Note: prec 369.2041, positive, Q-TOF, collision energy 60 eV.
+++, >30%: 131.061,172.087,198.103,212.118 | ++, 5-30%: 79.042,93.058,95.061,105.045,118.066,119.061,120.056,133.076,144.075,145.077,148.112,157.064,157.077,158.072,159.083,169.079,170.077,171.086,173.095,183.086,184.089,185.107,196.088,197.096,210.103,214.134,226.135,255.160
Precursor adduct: [M+H]+. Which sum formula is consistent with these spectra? C19H24N6O2. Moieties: methoxy; tertiary amine; pyridine; pyrazole. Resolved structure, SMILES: COCc1noc(CN2Cc3cnn(-c4ccncc4)c3CC(C)(C)C2)n1.
